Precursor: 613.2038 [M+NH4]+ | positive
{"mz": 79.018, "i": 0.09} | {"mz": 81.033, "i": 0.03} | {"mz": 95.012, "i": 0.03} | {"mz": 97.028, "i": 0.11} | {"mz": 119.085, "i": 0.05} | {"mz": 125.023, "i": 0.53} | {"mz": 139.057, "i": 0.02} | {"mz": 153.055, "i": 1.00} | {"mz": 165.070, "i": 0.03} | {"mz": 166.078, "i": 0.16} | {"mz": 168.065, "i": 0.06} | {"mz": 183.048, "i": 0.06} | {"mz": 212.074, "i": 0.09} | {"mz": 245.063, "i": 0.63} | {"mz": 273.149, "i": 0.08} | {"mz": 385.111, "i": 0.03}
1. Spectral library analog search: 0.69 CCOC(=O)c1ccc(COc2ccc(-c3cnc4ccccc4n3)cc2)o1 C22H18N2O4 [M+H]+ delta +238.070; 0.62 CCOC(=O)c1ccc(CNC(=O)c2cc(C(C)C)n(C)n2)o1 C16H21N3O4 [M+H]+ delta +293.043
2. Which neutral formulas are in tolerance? C31H33NO7S2 (+0.2 ppm), C27H21F4N9O3 (-0.6 ppm), C15H32F6N9O3PS2 (-1.9 ppm), C18H35FN5O12PS (-4.2 ppm); 376 CHNOPSFCl formulas within 5 ppm
3. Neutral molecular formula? C31H33NO7S2
4. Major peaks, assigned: 245.063 C14H13O2S+, 212.074 C10H14NO2S+, 168.065 C8H10NO3+, 166.078 C13H10+, 153.055 C8H9O3+, 125.023 C6H5O3+, 97.028 C5H5O2+, 79.018 C5H3O+
5. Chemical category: Biphenyls and derivatives
6. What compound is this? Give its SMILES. CCOC(=O)c1ccc(CN(Cc2ccc(-c3cccc(S(C)(=O)=O)c3)cc2)S(=O)(=O)c2c(C)cc(C)cc2C)o1
7. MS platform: Orbitrap ID-X
8. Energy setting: merged NCE 15/20/60
